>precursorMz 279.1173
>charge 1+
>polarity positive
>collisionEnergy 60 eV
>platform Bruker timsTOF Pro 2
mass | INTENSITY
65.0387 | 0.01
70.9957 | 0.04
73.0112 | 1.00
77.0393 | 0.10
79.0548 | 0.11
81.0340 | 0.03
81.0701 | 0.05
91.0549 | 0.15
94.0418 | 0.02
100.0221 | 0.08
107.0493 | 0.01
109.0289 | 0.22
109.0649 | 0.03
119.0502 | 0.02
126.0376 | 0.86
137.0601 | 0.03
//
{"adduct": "[M+H]+", "neutral_mass": "278.1089", "formula": "C14H18N2O2S", "smiles": "Cc1cnc(C(C)NC(=O)c2occc2C(C)C)s1"}
